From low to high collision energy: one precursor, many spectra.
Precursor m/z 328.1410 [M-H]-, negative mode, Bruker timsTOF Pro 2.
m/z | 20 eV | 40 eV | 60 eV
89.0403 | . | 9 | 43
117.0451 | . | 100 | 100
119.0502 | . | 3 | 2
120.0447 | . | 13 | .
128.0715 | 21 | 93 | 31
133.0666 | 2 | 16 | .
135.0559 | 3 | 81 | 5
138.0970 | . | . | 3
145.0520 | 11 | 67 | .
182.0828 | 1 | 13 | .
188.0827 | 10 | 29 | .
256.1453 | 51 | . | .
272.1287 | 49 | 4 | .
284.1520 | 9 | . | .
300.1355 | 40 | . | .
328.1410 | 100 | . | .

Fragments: 182.0828 C9H12NO3-, 145.0520 C7H5N4-, 128.0715 C6H10NO2-, 120.0447 C7H6NO-
Formula: C16H19N5O3
Smiles: CC(C(=O)N1CCC(C)(C(=O)O)C1)n1nnc(-c2ccccc2)n1
